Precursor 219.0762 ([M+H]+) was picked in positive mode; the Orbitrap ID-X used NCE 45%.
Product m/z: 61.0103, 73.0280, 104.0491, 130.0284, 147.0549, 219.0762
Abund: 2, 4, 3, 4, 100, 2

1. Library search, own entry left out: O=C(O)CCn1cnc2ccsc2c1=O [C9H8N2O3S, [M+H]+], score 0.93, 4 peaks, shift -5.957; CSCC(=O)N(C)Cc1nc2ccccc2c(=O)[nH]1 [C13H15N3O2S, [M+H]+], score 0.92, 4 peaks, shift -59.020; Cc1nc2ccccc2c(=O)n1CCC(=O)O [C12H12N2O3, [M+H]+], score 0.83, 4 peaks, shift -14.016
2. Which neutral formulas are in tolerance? C11H10N2O3 (-1.0 ppm), C6H11ClN6O (+2.9 ppm), C6H10F4N2O2 (+5.0 ppm); 6 CHNOPSFCl formulas within 5 ppm
3. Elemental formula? C11H10N2O3
4. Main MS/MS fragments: 147.0549 C8H7N2O+, 130.0284 C8H4NO+, 73.0280 C3H5O2+
5. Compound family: Organoheterocyclic compounds / Diazanaphthalenes
6. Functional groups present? carboxylic acid; benzene ring; pyrimidine
7. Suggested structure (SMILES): O=C(O)CCn1cnc2ccccc2c1=O
